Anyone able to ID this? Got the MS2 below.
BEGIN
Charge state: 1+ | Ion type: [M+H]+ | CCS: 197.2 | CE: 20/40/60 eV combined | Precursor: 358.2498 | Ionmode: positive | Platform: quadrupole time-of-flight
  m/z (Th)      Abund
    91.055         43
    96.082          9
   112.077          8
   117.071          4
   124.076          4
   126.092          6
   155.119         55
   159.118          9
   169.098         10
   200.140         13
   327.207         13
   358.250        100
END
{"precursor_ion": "C21H32N3O2+", "diagnostic_ions": "91.055 = benzyl/tropylium", "formula": "C21H31N3O2", "rdbe": "8", "groups": "amide; tertiary amine; benzene ring; piperidine", "name": "1-({[cyclopentyl(phenyl)methyl]carbamoyl}methyl)-N-methylpiperidine-4-carboxamide", "smiles": "CNC(=O)C1CCN(CC(=O)NC(c2ccccc2)C2CCCC2)CC1"}
